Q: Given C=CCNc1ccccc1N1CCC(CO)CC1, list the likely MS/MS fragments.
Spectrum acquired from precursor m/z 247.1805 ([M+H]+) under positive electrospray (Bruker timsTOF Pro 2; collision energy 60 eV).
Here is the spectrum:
strong (>30%): 130.0657 119.0610
medium (5-30%): 108.0686 107.0611 94.0657 92.0501 80.0503 77.0395
CCS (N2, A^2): 155.3
